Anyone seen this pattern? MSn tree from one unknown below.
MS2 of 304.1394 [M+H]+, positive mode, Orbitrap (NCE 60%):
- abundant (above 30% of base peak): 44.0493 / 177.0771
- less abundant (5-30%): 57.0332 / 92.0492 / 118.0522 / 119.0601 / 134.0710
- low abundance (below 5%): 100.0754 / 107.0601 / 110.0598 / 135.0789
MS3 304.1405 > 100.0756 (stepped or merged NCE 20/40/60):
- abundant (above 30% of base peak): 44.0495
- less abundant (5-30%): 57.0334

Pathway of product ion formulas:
C14H18N5O3+ -(C9H8N4O2)-> C5H10NO+
{"formula": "C14H17N5O3", "smiles": "c1(=O)[nH]nc(-c2cccc(NC(=O)C(C)NC(=O)CC)c2)[nH]1"}
